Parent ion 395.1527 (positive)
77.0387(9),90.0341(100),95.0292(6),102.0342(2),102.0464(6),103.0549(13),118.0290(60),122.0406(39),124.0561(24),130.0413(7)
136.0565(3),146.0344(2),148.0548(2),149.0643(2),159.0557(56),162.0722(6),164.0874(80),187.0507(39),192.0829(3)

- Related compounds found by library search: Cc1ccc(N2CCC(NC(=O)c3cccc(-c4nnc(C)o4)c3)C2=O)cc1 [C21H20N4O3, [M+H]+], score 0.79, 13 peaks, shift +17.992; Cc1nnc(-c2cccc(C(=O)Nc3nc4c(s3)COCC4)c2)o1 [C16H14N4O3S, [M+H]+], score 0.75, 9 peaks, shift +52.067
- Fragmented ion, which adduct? [M+H]+
- Possible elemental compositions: C16H23ClN8S (-0.2 ppm), C21H19FN4O3 (+3.3 ppm), C13H29ClFN2O6P (+4.7 ppm); 141 CHNOPSFCl formulas within 10 ppm
- what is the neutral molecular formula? C21H19FN4O3
- Fragment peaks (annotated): 164.0874 C10H11FN+, 159.0557 C9H7N2O+, 122.0406 C7H5FN+, 118.0290 C7H4NO+, 90.0341 C6H4N+
- Are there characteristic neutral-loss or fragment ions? 77.0387 = phenyl
- Functional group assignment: amide, lactam, benzene ring, aryl fluoride
- Proposed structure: Cc1nnc(-c2cccc(C(=O)NC3CCCN(c4ccccc4F)C3=O)c2)o1
- MS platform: Bruker timsTOF Pro 2
- CE: 60 eV
- Collision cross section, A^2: 200.0
